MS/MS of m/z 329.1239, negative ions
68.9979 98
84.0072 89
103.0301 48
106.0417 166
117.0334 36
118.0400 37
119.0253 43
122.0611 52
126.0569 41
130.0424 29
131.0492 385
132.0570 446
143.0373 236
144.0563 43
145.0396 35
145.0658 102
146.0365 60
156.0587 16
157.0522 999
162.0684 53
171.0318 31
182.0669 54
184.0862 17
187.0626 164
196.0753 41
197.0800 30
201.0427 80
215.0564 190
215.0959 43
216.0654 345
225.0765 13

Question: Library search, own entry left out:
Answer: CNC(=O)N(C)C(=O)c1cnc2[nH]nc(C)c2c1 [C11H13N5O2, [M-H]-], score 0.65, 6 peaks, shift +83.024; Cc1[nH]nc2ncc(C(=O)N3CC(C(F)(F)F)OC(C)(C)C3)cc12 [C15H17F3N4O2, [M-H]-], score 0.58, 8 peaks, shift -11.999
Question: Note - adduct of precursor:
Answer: [M-H]-
Question: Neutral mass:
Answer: 330.1304
Question: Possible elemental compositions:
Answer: C13H24F2O5S (-0.2 ppm), C14H17F3N4O2 (+2.5 ppm), C13H22ClF3N2O2 (-3.1 ppm), C15H26Cl2F2O (-5.2 ppm), C9H20F2N6O3S (+7.9 ppm); 59 CHNOPSFCl formulas within 10 ppm
Question: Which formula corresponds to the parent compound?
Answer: C14H17F3N4O2
Question: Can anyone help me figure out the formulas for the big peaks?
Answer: 215.0564 C10H7N4O2-; 187.0626 C9H7N4O-; 157.0522 C8H5N4-; 146.0365 C7H4N3O-; 144.0563 C8H6N3-; 132.0570 C7H6N3-; 126.0569 C6H8NO2-; 103.0301 C6H3N2-
Question: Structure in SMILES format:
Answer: Cc1[nH]nc2ncc(C(=O)NC(C(C)C)C(O)C(F)(F)F)cc12
Question: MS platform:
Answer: Bruker timsTOF Pro 2
Question: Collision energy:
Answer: 60 eV
Question: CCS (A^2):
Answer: 179.8
